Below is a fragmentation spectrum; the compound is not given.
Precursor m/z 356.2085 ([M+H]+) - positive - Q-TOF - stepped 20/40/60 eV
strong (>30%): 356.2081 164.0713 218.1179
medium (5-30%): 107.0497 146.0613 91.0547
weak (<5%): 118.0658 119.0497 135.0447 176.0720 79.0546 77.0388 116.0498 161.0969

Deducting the [M+H]+ adduct from the precursor gives 356.2085 - 1.0073 = 355.2012 Da.
Mass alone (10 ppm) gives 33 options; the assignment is C19H25N5O2, error +1.1 ppm, RDBE 10.
Product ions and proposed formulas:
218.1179 C13H16NO2+, loss of C6H10N4
164.0713 C9H10NO2+, loss of C10H16N4
146.0613 C9H8NO+, loss of C10H18N4O
107.0497 C7H7O+, loss of C12H19N5O
91.0547 C7H7+, loss of C12H19N5O2; benzyl/tropylium
Give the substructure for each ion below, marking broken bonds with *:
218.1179 *Cc1ccccc1OCC(=O)NCC1CC1
91.0547 *Cc1ccccc1*
The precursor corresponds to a C19H25N5O2 species with structure O=C(COc1ccccc1CNC1CCc2ncnn2C1)NCC1CC1.
